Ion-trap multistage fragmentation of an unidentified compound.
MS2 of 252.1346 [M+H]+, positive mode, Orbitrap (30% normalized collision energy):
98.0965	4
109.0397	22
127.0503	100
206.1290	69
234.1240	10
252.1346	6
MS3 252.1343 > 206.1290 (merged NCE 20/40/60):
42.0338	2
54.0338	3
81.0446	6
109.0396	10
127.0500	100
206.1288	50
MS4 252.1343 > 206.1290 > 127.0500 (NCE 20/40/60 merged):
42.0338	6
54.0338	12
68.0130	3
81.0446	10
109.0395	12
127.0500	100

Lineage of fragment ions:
C12H18N3O3+ -(CH2O2)-> C11H16N3O+
Neutral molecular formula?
C12H17N3O3
Output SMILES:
Cn1cnc(C(=O)N2CCCC(C)(C(=O)O)C2)c1
